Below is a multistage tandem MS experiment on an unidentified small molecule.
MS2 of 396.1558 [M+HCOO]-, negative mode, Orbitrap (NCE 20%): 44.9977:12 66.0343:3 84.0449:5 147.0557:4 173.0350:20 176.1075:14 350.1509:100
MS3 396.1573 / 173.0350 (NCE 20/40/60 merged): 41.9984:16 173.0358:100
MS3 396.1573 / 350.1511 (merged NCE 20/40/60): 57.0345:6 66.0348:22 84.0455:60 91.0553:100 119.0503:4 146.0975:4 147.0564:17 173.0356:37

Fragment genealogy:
C21H22N3O5-, minus C12H17NO3 gives C9H5N2O2-
C21H22N3O5-, minus CH2O2 gives C20H20N3O3-
formula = C20H21N3O3
smiles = Cc1nc2cc(NC(=O)N3CCOC(Cc4ccccc4)C3)ccc2o1
